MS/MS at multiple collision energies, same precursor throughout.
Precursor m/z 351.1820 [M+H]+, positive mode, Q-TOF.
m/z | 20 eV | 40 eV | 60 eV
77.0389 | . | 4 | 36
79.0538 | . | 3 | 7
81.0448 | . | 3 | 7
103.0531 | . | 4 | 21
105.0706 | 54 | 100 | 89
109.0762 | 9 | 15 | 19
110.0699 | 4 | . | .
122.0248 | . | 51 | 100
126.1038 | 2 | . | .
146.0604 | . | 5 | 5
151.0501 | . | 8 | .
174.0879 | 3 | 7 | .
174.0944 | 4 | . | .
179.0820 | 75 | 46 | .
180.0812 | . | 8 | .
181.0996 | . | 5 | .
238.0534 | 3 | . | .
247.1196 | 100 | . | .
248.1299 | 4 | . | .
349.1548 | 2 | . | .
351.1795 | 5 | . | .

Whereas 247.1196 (C12H15N4O2+) is the most intense fragment under gentle conditions, 122.0248 (C6H4NO2+) prevails under harsh ones.
1. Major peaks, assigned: 247.1196 C12H15N4O2+; 179.0820 C9H11N2O2+; 122.0248 C6H4NO2+; 109.0762 C6H9N2+; 105.0706 C8H9+; 103.0531 C8H7+; 77.0389 C6H5+
2. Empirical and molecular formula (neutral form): C20H22N4O2
3. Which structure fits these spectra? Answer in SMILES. CC(Oc1ccc(C(=O)NCCCn2cccn2)cn1)c1ccccc1
